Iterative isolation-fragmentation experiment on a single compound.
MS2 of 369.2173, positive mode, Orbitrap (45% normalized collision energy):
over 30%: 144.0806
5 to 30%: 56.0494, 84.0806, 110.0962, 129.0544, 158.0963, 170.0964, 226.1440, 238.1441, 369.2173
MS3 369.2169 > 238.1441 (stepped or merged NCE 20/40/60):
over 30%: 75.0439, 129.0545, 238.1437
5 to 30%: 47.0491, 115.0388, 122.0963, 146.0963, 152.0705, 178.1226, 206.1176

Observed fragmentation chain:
C22H29N2O3+ -(C9H9N)-> C13H20NO3+
Adduct: [M+H]+
Formula: C22H28N2O3
Class: Alkaloids and derivatives > Corynanthean-type alkaloids
Np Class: Alkaloids / Tryptophan alkaloids
Name: Hirsutine
Smiles: CCC1CN2CCc3c([nH]c4ccccc34)C2CC1C(=COC)C(=O)OC
Reported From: Uncaria rhynchophylla, Uncaria callophylla, Mitragyna speciosa, Uncaria sinensis and others
